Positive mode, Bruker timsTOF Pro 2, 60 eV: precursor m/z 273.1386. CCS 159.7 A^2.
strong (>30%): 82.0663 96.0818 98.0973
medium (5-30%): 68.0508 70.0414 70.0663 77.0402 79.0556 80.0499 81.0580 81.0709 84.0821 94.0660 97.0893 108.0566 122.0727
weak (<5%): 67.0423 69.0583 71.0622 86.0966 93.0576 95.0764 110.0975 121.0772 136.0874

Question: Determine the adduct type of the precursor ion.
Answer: [M+H]+
Question: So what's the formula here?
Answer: C11H20N4O2S
Question: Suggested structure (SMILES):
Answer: c1ncn(CC2CCCN(S(=O)(=O)CCC)C2)n1
Question: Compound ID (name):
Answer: 1-(propane-1-sulfonyl)-3-[(1H-1,2,4-triazol-1-yl)methyl]piperidine
